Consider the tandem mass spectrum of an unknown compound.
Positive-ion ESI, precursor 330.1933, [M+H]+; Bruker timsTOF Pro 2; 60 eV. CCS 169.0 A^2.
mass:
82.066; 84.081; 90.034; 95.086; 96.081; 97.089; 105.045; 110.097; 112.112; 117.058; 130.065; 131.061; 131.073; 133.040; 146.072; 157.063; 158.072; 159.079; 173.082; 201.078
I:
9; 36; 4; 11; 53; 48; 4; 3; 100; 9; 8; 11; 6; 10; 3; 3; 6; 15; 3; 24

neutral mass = 329.1852
precursor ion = C17H24N5O2+
fragments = 201.078 C10H9N4O+, 112.112 C7H14N+, 97.089 C6H11N+, 96.081 C6H10N+, 84.081 C5H10N+
formula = C17H23N5O2
rdbe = 9
groups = alcohol, urea, pyridine, pyrrolidine, pyrazole
smiles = CC(C)(O)C1CCCN1C(=O)NCc1ccnc(-n2cccn2)c1
